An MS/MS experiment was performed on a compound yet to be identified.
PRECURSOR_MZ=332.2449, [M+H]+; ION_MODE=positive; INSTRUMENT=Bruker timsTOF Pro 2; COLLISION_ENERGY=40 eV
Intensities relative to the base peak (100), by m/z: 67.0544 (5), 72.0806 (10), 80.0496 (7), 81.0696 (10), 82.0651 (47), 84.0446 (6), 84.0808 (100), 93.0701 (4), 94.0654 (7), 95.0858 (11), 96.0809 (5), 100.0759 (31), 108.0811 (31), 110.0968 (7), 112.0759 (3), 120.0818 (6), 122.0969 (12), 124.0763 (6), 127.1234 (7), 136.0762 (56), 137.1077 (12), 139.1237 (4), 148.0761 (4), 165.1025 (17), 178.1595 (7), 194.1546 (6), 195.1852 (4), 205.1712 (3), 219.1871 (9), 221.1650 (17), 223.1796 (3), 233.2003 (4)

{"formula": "C18H29N5O", "name": "N-(2-{bicyclo[2.2.1]heptan-2-yl}ethyl)-5-methyl-1-(piperidin-4-yl)-1H-1,2,3-triazole-4-carboxamide", "smiles": "n1nn(C2CCNCC2)c(C)c1C(=O)NCCC1CC2CCC1C2"}
